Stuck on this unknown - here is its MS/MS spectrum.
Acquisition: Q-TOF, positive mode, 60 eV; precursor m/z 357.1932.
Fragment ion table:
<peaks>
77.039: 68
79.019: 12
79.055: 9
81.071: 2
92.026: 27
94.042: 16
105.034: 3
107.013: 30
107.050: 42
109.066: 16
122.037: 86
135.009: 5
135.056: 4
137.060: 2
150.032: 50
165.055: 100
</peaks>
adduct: [M+H]+
neutral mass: 356.1848
fragments: 165.055 C9H9O3+, 107.050 C7H7O+, 77.039 C6H5+
formula: C19H24N4O3
groups: amide, methoxy, benzene ring, piperidine
name: 1-(2,5-dimethoxybenzoyl)-3-{5H,6H,7H-pyrrolo[2,1-c][1,2,4]triazol-3-yl}piperidine
smiles: COc1ccc(OC)c(C(=O)N2CCCC(c3nnc4n3CCC4)C2)c1
